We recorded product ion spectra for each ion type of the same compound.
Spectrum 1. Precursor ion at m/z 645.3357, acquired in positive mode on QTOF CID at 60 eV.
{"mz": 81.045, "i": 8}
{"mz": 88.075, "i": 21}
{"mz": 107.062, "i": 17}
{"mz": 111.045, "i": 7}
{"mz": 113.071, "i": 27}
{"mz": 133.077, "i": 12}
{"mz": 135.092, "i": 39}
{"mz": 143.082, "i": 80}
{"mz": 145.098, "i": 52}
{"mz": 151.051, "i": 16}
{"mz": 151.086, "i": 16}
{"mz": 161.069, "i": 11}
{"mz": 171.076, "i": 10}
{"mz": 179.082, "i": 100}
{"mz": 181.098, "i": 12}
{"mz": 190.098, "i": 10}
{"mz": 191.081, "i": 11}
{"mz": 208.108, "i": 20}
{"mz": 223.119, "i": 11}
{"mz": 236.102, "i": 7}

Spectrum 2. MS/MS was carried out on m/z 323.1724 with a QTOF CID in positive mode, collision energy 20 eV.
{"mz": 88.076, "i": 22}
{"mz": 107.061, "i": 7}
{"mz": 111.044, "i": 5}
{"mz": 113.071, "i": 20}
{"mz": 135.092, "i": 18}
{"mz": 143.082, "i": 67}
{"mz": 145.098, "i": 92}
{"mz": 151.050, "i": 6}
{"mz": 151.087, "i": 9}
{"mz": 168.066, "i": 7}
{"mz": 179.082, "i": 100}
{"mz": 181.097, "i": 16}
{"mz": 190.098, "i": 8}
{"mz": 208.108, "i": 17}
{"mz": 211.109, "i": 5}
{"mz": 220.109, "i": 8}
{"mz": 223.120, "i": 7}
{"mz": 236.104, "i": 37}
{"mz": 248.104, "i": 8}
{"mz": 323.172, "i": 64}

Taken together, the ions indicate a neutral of 322.1642 from 645.3357 as [2M+H]+; 322.1651 from 323.1724 as [M+H]+.
{"formula": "C15H22N4O4", "fragments": "from the [M+H]+ precursor, 236.104 C11H14N3O3+; 179.082 C9H11N2O2+; 145.098 C6H13N2O2+; 143.082 C6H11N2O2+; 88.076 C4H10NO+", "smiles": "COCCN1CN(C(=O)C2CCCOC2c2cn[nH]c2)CC1=O"}
